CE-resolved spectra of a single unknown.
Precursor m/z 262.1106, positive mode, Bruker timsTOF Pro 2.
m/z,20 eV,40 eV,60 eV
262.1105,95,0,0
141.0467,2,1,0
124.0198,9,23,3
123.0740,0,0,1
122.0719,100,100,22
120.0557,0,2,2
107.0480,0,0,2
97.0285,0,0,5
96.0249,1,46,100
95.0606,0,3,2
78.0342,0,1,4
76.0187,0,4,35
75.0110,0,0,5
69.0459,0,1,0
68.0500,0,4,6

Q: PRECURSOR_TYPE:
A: [M+H]+
Q: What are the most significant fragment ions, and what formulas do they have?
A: 124.0198 C6H3FNO+; 96.0249 C5H3FN+; 76.0187 C5H2N+
Q: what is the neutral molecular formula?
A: C12H12FN5O
Q: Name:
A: 5-fluoro-N-{5H,6H,7H,8H-[1,2,4]triazolo[1,5-a]pyridin-8-yl}pyridine-3-carboxamide
Q: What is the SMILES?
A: n12ncnc1C(NC(=O)c1cncc(F)c1)CCC2
